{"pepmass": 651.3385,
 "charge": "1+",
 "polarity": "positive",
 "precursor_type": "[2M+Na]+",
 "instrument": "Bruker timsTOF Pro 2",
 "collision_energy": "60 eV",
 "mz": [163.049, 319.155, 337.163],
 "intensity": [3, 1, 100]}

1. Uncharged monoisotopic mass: 314.1743
2. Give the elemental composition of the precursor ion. C34H44N8NaO4+
3. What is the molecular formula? C17H22N4O2
4. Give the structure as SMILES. C1CCNC(=O)N1CC(=O)Nc1ccc2c(ccn2CCC)c1
